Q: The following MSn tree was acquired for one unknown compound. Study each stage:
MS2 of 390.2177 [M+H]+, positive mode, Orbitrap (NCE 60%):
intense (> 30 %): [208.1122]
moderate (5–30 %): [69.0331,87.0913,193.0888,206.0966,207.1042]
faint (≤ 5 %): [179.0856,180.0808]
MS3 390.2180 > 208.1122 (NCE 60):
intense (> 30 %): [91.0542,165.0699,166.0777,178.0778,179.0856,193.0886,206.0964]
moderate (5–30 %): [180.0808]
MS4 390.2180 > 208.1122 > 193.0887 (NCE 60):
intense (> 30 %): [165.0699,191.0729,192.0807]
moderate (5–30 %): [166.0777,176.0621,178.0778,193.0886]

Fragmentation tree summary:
C24H28N3O2+ -(C9H14N2O2)-> C15H14N+ -(CH3)-> C14H11N+
1. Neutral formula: C24H27N3O2
2. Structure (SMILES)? O=C(C1CC1)N1CCN(C(=O)C(c2ccccc2)N2CCc3ccccc32)CC1
